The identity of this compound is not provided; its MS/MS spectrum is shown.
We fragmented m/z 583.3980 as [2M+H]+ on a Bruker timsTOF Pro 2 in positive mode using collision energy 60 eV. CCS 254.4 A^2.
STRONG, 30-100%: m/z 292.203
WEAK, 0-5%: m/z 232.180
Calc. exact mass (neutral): 291.1947
What's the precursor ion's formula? C32H51N6O4+
Fragment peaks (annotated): 292.203 C16H26N3O2+
m/z 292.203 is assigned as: C16H26N3O2+
Formula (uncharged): C16H25N3O2
How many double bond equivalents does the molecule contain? 6
Notes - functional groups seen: ester, methoxy
Structure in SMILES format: COC(=O)C1CCn2c(CCC3CCCCC3)nnc2C1
